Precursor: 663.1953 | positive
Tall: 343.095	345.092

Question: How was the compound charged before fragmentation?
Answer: [2M+Na]+
Question: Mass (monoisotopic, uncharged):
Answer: 320.1040
Question: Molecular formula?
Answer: C15H17ClN4O2
Question: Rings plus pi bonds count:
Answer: 9
Question: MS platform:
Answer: Bruker timsTOF Pro 2
Question: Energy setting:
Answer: 40 eV
Question: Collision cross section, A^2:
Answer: 267.8
